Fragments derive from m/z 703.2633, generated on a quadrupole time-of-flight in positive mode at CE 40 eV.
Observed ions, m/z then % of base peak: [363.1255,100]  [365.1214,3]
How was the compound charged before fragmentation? [2M+Na]+. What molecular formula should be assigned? C18H20N4OS.
